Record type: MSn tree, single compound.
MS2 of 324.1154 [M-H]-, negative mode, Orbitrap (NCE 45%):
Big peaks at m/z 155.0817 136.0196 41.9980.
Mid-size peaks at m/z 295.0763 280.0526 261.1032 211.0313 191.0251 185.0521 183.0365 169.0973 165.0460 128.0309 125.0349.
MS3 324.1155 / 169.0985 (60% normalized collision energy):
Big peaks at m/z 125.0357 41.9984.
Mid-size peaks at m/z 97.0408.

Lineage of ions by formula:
C15H16F2N3O3-, minus C7H3F2NO gives C8H13N2O2-
{"formula": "C15H17F2N3O3", "smiles": "CCC1(CC)NC(=O)N(CC(=O)Nc2ccc(F)cc2F)C1=O"}
